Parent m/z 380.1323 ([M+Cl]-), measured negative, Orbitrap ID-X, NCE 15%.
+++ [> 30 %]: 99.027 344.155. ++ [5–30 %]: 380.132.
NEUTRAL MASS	345.1623
CANDIDATE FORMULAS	C17H23N5OS (+1.6 ppm), C15H30Cl2FNO2 (-2.5 ppm), C15H28N3O2PS (-3.1 ppm), C16H28ClN3OS (-3.7 ppm); 22 CHNOPSFCl formulas within 5 ppm
FORMULA	C17H23N5OS
PRECURSOR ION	C17H23ClN5OS-
FRAGMENTS	344.155 C17H22N5OS-
NEUTRAL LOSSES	ClH (hydrogen chloride) to 344.155
SMILES	CCCc1nnsc1C(=O)NCC1CCN(c2ccncc2)CC1
